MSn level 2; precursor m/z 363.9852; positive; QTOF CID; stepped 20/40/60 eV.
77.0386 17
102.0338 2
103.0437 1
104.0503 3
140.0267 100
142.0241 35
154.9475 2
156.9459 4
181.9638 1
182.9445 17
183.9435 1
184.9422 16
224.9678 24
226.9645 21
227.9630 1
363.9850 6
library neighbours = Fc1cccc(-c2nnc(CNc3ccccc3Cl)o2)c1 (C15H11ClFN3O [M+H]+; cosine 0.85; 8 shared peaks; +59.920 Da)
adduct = [M+H]+
formula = C15H11BrClN3O
diagnostic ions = 77.0386 = phenyl
groups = aniline nitrogen, benzene ring, aryl chloride, aryl bromide
smiles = Clc1ccccc1NCc1nnc(-c2ccccc2Br)o1
